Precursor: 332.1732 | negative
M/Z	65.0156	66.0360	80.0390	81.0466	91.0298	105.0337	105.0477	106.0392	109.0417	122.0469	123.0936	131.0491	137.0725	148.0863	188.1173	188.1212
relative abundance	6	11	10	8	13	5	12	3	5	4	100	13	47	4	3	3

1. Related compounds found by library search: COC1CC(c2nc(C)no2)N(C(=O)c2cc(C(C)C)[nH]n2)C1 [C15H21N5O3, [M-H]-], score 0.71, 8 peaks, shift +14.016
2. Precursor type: [M-H]-
3. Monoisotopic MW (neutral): 333.1801
4. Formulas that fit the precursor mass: C16H23N5O3 (+1.2 ppm), C13H27ClF3N3O (+3.0 ppm), C11H24ClN9O (+3.7 ppm), C10H25F2N5O5 (-5.7 ppm); 22 CHNOPSFCl formulas within 10 ppm
5. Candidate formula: C16H23N5O3
6. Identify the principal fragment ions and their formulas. 137.0725 C7H9N2O-; 123.0936 C7H11N2-; 105.0477 C6H5N2-; 91.0298 C5H3N2-; 66.0360 C4H4N-
7. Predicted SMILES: COC1CC(c2nc(C)no2)N(C(=O)c2cc(CC(C)C)n[nH]2)C1
8. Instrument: Bruker timsTOF Pro 2
9. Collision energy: 60 eV
10. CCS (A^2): 189.4
